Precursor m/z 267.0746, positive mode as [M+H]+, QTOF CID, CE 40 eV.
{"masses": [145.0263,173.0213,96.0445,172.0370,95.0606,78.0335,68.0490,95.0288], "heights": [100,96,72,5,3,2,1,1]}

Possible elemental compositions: C13H9F3N2O (+2.4 ppm), C12H20Cl2S (+3.9 ppm), C7H11FN4O6 (+4.0 ppm); 32 CHNOPSFCl formulas within 10 ppm
Neutral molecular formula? C13H9F3N2O
Which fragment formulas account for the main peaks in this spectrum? 173.0213 C8H4F3O+, 172.0370 C8H5F3N+, 145.0263 C7H4F3+
The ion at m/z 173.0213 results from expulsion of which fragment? C5H6N2
What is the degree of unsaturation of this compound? 9
Structural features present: amide, benzene ring, pyridine, trifluoromethyl
Which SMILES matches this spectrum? O=C(Nc1ccncc1)c1cccc(C(F)(F)F)c1
Record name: N-(pyridin-4-yl)-3-(trifluoromethyl)benzamide
